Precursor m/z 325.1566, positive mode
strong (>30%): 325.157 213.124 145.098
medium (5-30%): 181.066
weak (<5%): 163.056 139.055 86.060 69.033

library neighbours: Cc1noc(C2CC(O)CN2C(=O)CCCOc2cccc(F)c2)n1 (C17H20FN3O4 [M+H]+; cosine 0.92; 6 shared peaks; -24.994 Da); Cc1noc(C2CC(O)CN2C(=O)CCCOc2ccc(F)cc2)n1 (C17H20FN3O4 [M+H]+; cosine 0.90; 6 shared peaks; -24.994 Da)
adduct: [M+H]+
formula: C16H21FN2O4
groups: amide, benzene ring, morpholine, aryl fluoride
smiles: CNC(=O)C1CN(C(=O)CCCOc2ccccc2F)CCO1
instrument: Bruker timsTOF Pro 2
collision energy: 20 eV
ccs: 173.2
